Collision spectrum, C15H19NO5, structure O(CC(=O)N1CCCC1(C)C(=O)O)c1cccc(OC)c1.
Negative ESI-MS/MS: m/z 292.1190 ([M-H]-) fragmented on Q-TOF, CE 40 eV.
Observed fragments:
80.027 44
108.022 999
123.045 719
128.072 150
148.017 26
Ion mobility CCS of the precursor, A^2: 166.5
